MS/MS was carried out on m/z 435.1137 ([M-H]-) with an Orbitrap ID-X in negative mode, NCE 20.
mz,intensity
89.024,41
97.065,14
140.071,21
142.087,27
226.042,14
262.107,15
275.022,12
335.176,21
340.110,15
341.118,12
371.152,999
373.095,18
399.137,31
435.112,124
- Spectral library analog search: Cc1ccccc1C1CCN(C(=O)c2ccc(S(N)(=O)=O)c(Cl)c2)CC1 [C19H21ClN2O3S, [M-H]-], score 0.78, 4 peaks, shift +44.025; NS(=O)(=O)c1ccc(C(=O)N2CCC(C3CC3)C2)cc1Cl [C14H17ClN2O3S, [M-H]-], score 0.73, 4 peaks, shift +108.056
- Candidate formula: C21H25ClN2O4S
- Assigned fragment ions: 399.137 C21H23N2O4S-; 371.152 C21H24ClN2O2-
- Name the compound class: Fatty acids and conjugates
- Annotated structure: CN1c2ccccc2C(NCCCCCCC(=O)O)c2ccc(Cl)cc2S1(=O)=O
- What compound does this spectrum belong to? Tianeptine
